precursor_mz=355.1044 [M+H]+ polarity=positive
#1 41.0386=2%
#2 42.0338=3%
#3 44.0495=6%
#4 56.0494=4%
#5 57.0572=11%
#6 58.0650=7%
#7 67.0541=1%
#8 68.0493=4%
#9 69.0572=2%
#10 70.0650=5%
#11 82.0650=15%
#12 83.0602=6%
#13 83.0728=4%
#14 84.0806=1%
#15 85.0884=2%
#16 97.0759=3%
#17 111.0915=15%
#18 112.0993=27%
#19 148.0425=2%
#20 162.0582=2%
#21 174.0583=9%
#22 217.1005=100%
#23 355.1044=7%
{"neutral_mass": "354.0973", "formula": "C12H17F3N4O3S", "smiles": "O=S(=O)(C1CC1)N1CCCN(Cc2nnc(C(F)(F)F)o2)CC1", "instrument": "Orbitrap ID-X, MSn scans merged into one pseudo-MS2", "collision_energy": "merged NCE 15/20/40/60"}
